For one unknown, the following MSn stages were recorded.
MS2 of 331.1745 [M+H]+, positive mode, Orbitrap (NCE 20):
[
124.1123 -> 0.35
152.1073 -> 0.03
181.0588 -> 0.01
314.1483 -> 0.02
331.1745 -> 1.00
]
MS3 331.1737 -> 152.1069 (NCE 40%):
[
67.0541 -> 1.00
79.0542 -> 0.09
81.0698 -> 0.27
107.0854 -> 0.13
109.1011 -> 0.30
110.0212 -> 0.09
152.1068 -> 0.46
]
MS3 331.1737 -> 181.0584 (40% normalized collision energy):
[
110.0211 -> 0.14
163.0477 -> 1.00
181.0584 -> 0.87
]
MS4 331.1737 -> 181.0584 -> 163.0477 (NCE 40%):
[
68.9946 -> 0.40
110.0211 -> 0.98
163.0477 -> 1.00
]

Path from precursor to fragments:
C15H22F3N4O+ -(C6H8F3N3)-> C9H14NO+
Q: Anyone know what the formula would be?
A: C15H21F3N4O
Q: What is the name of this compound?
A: rac-(3aR,7aS)-N-{[1-methyl-5-(trifluoromethyl)-1H-pyrazol-3-yl]methyl}-octahydro-1H-indole-3a-carboxamide
Q: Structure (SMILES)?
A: Cn1nc(CNC(=O)C23CCCCC2NCC3)cc1C(F)(F)F
